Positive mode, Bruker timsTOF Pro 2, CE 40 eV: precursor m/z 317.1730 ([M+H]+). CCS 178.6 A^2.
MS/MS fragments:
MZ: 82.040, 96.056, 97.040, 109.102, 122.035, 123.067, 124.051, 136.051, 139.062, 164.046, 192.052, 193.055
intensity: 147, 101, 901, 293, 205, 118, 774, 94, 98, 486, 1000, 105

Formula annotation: C15H20N6O2. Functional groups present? amide. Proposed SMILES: Cc1nc(Cn2cc(C(=O)NCCC3=CCCCC3)nn2)no1.
